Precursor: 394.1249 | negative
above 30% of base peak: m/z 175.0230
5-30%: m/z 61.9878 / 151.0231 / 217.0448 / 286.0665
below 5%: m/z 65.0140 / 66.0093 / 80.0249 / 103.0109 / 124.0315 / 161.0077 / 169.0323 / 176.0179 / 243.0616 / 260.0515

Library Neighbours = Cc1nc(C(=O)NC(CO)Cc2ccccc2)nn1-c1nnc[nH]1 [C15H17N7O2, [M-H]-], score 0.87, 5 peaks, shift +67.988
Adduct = [M-H]-
Formula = C16H16F3N7O2
Fragments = 286.0665 C9H7F3N7O-; 217.0448 C6H4F3N6-; 80.0249 C3H2N3-
Smiles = C(F)(F)(F)c1nc(-n2nc(C(=O)NC(CO)Cc3ccccc3)nc2C)n[nH]1
Instrument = Orbitrap ID-X
Collision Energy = NCE 60%
